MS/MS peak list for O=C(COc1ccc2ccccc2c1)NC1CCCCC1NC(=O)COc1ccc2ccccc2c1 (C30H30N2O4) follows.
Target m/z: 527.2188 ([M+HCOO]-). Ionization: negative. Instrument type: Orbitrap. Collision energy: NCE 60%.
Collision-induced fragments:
44.998 4
142.065 13
143.049 100 C10H7O-
157.065 3 C11H9O-
200.070 2 C12H10NO2-
201.055 3
239.154 6 C16H19N2-
297.160 4 C18H21N2O2-
